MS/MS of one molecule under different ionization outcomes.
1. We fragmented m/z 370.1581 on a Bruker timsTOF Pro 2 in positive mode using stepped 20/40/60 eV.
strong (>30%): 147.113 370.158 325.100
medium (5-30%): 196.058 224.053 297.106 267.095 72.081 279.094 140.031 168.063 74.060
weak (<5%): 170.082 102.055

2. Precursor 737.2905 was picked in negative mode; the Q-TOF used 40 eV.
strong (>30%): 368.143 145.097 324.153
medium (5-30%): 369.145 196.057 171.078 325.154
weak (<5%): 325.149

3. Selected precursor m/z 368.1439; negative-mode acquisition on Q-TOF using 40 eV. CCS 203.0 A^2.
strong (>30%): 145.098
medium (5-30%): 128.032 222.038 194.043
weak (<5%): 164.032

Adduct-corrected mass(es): 369.1508 from 370.1581 as [M+H]+; 369.1489 from 737.2905 as [2M-H]-; 369.1512 from 368.1439 as [M-H]-.
{"formula": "C17H21F2N3O4", "fragments": "from the [2M-H]- precursor, 368.143 C17H20F2N3O4-; 324.153 C16H20F2N3O2-; 145.097 C6H13N2O2-", "smiles": "CN(C)CCN(CC(=O)O)C(=O)C1CCN(c2ccc(F)c(F)c2)C1=O", "name": "2-{1-[1-(3,4-difluorophenyl)-2-oxopyrrolidin-3-yl]-N-[2-(dimethylamino)ethyl]formamido}acetic acid"}
